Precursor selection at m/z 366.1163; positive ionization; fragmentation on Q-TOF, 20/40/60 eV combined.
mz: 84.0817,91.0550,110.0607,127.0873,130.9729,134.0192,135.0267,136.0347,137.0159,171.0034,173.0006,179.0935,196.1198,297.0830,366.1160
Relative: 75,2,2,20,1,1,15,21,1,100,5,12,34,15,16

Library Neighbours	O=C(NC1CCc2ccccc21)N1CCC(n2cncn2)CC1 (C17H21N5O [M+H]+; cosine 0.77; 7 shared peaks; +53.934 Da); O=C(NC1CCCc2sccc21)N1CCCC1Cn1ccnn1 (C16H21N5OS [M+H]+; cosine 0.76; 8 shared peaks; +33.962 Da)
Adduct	[M+H]+
Formula	C16H20ClN5OS
Smiles	O=C(NC1CCCc2sc(Cl)cc21)N1CCCC(n2cncn2)C1
Name	N-(2-chloro-4,5,6,7-tetrahydro-1-benzothiophen-4-yl)-3-(1H-1,2,4-triazol-1-yl)piperidine-1-carboxamide
